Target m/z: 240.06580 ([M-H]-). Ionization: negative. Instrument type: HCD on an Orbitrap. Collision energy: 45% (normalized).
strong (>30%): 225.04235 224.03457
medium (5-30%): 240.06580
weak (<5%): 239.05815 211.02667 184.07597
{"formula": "C14H11NO3", "smiles": "O=C1C(=O)C2=C(NC(=O)C2(C)C)c2ccccc21"}
